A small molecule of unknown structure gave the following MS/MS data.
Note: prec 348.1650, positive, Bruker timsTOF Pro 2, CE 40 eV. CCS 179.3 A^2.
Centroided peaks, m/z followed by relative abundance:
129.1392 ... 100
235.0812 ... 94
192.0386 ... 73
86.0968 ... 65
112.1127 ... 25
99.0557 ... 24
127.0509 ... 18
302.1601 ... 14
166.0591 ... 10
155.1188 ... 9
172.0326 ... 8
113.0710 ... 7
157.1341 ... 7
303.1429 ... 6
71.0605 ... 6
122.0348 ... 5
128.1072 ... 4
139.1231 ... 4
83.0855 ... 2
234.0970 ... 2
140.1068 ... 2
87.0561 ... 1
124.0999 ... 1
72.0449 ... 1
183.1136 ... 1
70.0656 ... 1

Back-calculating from [M+H]+, 348.1650 - 1.0073 yields a neutral mass of 347.1577 Da.
Of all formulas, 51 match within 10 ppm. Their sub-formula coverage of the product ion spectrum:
C14H20F3N5O2 +2.3 ppm, 100%
C12H25N7OS2 +4.4 ppm, 97%
C11H21N7O6 +6.9 ppm, 100%
Fragment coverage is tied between C14H20F3N5O2 and C11H21N7O6; the assignment is C14H20F3N5O2 (+2.3 ppm, RDBE 6).
Taking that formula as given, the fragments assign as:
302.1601 C13H19F3N5+, loss of CH2O2
235.0812 C8H10F3N4O+, loss of C6H11NO
192.0386 C6H5F3N3O+, loss of C8H16N2O
166.0591 C5H7F3N3+, loss of C9H14N2O2
129.1392 C7H17N2+, loss of C7H4F3N3O2
127.0509 C5H7N2O2+, loss of C9H14F3N3
112.1127 C7H14N+, loss of C7H7F3N4O2
99.0557 C4H7N2O+, loss of C10H14F3N3O
86.0968 C5H12N+, loss of C9H9F3N4O2; leucine/isoleucine immonium
Rough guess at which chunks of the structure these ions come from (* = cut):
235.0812 *CCN(*)C(=O)Nc1ccn(CC(F)(F)F)n1
192.0386 *C(=O)Nc1ccn(CC(F)(F)F)n1
166.0591 *Nc1ccn(CC(F)(F)F)n1
127.0509 *C(=O)N1CCNC(=O)C1*
Pretty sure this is CC(C)CC1C(=O)NCCN1C(=O)Nc1ccn(CC(F)(F)F)n1 - formula checks out as C14H20F3N5O2.
